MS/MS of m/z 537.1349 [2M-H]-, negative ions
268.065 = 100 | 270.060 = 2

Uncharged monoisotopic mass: 269.0722
Empirical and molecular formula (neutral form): C12H15NO4S
Report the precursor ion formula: C24H29N2O8S2-
Annotate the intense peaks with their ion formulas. 268.065 C12H14NO4S-
MS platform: Bruker timsTOF Pro 2
CE: 20 eV
CCS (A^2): 220.5
